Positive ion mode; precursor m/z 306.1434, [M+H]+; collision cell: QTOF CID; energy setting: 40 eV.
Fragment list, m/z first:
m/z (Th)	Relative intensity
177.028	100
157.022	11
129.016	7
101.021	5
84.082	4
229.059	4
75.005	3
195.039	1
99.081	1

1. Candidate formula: C13H18F3N3O2
2. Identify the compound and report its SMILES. CCOC1CC(N(C)C(=O)c2[nH]nc(C(F)(F)F)c2C)C1
